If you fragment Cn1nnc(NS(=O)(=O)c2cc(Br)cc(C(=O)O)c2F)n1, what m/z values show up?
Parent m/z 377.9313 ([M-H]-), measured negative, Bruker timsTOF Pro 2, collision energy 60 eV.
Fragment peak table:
| n | Mass | rel. int. | assignment |
| --- | --- | --- | --- |
| 1 | 78.9179 | 184 | Br- |
| 2 | 79.9567 | 591 | O3S- |
| 3 | 168.9284 | 40 | C6H2BrO- |
| 4 | 171.9334 | 26 | C6H2BrF- |
| 5 | 172.9710 | 27 | C6H2FO3S- |
| 6 | 187.9271 | 147 |  |
| 7 | 251.8888 | 1000 |  |
CCS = 176.8
